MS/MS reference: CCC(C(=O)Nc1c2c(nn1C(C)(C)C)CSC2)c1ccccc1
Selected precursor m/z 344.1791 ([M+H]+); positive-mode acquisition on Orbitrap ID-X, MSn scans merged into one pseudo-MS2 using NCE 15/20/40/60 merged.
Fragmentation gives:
dominant, >30%: [91.0540 [C7H7+]	96.0554	142.0432 [C5H8N3S+]	288.1169 [C15H18N3OS+]]
intermediate, 5-30%: [65.0385	119.0854 [C9H11+]]
minor, <5%: [54.0338 [C3H4N+]	109.0633	270.1065 [C15H16N3S+]	344.1769]
